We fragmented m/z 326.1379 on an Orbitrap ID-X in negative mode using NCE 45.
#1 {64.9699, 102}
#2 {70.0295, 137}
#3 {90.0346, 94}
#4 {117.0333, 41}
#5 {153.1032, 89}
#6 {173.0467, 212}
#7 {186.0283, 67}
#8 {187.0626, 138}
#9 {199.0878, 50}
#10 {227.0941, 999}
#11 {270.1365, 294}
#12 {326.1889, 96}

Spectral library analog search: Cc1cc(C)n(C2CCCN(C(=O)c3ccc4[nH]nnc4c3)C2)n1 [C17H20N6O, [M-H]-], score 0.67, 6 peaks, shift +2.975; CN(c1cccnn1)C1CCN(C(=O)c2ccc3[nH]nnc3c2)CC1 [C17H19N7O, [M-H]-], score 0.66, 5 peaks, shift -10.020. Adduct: [M-H]-. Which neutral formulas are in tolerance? C15H17N7O2 (+2.5 ppm), C13H22N5O3P (-2.6 ppm), C15H25N3OS2 (+3.9 ppm); 20 CHNOPSFCl formulas within 5 ppm. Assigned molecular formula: C15H17N7O2. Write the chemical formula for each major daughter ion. 227.0941 C12H11N4O-; 187.0626 C9H7N4O-; 173.0467 C8H5N4O-. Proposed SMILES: O=C(c1ccc2n[nH]nc2c1)N1CCCC(n2cc(CO)nn2)C1.
